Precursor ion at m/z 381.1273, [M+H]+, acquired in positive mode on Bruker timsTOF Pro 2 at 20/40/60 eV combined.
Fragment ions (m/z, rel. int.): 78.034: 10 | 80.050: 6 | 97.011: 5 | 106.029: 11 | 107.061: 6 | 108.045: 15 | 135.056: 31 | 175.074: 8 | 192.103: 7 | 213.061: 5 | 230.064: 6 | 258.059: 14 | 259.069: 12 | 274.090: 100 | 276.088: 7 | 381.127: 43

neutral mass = 380.1195
precursor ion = C21H21N2O3S+
fragments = 274.090 C15H16NO2S+, 135.056 C7H7N2O+, 108.045 C6H6NO+
formula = C21H20N2O3S
rdbe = 13
smiles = COc1cc2c(cc1OC)C(c1cccs1)N(C(=O)c1cccnc1)CC2
